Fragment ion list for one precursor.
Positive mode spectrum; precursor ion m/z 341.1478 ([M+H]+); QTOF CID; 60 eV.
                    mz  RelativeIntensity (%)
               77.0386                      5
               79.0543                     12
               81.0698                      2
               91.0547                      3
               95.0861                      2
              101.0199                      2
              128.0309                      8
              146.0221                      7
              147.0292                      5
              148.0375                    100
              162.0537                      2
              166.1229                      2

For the [M+H]+ case the neutral comes to 341.1478 - 1.0073 = 340.1405 Da.
62 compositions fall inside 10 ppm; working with C17H19F3N2O2 (+1.9 ppm; RDBE 8).
Subformula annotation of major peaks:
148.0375 C6H5F3N+, loss of C11H15NO2
147.0292 C6H4F3N+, loss of C11H16NO2
146.0221 C6H3F3N+, loss of C11H17NO2
128.0309 C6H4F2N+, loss of C11H16FNO2
79.0543 C6H7+, loss of C11H13F3N2O2
77.0386 C6H5+, loss of C11H15F3N2O2
Substructure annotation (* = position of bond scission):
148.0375 *c1ccncc1C(F)(F)F
147.0292 *c1ccncc1C(F)(F)F
146.0221 *c1ccncc1C(F)(F)F
79.0543 *CC1CCC(*)C1
Solution: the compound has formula C17H19F3N2O2 and SMILES O=C(c1ccncc1C(F)(F)F)N1CCOC2(CC3CCC2C3)C1.
Record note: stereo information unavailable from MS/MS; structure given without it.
